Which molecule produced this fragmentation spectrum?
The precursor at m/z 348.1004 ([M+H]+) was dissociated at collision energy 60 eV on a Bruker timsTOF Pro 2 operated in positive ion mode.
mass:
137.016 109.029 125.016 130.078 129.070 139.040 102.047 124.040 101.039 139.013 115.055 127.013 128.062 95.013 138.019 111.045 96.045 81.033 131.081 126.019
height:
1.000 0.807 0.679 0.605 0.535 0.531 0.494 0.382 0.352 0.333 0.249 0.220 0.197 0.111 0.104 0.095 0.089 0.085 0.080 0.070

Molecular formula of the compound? C18H18ClNO4
Propose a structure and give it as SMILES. COC(=O)Cc1occc1C(=O)NC1(c2ccc(Cl)cc2)CCC1
